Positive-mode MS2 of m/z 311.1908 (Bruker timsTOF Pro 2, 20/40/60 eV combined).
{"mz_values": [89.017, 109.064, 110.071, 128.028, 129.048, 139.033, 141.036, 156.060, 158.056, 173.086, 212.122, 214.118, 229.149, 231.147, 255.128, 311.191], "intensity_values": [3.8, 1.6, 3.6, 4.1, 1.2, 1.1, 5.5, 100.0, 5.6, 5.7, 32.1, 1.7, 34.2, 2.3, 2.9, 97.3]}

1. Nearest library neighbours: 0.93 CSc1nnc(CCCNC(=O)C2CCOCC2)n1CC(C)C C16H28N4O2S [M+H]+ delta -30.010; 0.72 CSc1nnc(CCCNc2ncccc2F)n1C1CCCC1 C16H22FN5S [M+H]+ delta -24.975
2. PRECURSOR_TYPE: [M+H]+
3. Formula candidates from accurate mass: C15H26N4OS (+2.6 ppm), C17H27ClN2O (+7.5 ppm), C8H23FN10S (+7.5 ppm), C16H27N2O2P (+8.1 ppm); 21 CHNOPSFCl formulas within 10 ppm
4. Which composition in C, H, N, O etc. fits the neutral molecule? C15H26N4OS
5. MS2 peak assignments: 128.028 C4H6N3S+
6. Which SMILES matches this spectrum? CSc1nnc(CCCNC(=O)C2CCC2)n1CC(C)C
